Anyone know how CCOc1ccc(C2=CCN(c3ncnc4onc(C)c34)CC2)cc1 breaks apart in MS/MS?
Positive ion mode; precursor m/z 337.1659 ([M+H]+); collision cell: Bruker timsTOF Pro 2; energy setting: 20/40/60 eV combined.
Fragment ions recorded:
82.0310=5;
107.0250=21;
109.0405=10;
136.0513=5;
163.0625=100;
187.1126=6;
306.1246=6;
337.1666=23
CCS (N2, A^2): 189.3
